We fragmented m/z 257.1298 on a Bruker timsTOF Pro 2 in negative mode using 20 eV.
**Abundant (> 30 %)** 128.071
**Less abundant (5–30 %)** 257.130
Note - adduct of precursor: [M-H]-
Assigned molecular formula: C15H18N2O2
Calc. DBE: 8
Which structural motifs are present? carboxylic acid; tertiary amine; benzene ring; indole
SMILES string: CN(Cc1ccc2cc[nH]c2c1)CC1CC1C(=O)O
